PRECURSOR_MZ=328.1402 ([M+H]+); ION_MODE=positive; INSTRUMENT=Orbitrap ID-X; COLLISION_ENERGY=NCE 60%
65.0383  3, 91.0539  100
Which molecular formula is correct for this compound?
C16H17N5O3
Best-matching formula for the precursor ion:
C16H18N5O3+
Note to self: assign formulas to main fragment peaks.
91.0539 C7H7+
Predicted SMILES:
CCOC(=O)C(C)n1cnc2c(nnn2Cc2ccccc2)c1=O
